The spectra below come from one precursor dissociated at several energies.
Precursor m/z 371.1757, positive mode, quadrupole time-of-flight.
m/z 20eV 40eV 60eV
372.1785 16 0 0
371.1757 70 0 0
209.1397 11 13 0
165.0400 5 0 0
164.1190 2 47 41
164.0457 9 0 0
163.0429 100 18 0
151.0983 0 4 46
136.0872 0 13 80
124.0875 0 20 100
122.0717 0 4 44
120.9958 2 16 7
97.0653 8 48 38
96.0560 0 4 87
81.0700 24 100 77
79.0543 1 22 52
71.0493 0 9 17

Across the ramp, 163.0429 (C6H11O3S+) is the base peak at the low end and 124.0875 (C6H10N3+) at the high end.
Adduct: [M+H]+
Fragments: 209.1397 C10H17N4O+; 164.1190 C9H14N3+; 163.0429 C6H11O3S+; 151.0983 C7H11N4+; 136.0872 C7H10N3+; 124.0875 C6H10N3+; 122.0717 C6H8N3+; 120.9958 C3H5O3S+
Formula: C16H26N4O4S
Smiles: CCn1nccc1N1CCCC(NS(=O)(=O)CCC2CCCO2)C1=O
